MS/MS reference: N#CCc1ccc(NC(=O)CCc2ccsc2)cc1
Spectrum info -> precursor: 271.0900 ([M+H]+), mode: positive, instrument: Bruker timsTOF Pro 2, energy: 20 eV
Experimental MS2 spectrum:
over 30% at m/z 97.0109; 111.0264; 139.0217.
5 to 30% at m/z 106.0654; 133.0764.
up to 5% at m/z 271.0878.
